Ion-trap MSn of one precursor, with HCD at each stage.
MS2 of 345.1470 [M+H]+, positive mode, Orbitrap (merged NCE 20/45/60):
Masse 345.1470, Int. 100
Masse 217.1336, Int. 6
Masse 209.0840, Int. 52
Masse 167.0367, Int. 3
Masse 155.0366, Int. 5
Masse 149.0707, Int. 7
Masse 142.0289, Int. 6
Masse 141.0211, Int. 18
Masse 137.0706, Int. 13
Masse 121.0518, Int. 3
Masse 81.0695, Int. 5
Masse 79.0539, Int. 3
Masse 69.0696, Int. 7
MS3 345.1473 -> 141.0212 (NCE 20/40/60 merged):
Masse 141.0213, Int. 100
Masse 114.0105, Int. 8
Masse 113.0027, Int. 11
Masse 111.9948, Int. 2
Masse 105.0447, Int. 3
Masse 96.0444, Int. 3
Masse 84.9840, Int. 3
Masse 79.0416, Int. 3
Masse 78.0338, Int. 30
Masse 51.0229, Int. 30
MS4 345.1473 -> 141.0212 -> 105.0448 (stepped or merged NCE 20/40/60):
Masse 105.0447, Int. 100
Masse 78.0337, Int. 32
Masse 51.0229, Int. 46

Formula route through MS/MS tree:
C18H22ClN4O+ -(C12H16N2O)-> C6H6ClN2+ -(ClH)-> C6H5N2+
{"formula": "C18H21ClN4O", "name": "2-{[1-(3-chloropyridin-4-yl)piperidin-4-yl]methyl}-6-cyclopropyl-2,3-dihydropyridazin-3-one", "smiles": "O=c1ccc(C2CC2)nn1CC1CCN(c2ccncc2Cl)CC1"}
